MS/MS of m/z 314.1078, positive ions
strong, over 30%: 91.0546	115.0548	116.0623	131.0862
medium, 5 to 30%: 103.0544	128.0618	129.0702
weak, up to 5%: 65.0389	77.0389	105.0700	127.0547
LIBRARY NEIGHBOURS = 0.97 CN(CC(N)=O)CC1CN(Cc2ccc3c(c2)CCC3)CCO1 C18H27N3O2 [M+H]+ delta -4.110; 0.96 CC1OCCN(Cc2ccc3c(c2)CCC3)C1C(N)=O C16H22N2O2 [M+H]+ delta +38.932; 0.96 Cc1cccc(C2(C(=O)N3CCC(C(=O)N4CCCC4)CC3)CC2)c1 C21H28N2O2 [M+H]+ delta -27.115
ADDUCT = [M+H]+
FORMULA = C15H15N5OS
FRAGMENTS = 131.0862 C10H11+, 129.0702 C10H9+, 116.0623 C9H8+, 115.0548 C9H7+, 91.0546 C7H7+
RDBE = 11
GROUPS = thioether, benzene ring
SMILES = c1ncn(Cc2nnc(SCc3ccc4c(c3)CCC4)o2)n1
INSTRUMENT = Bruker timsTOF Pro 2
COLLISION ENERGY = 60 eV
CCS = 180.8
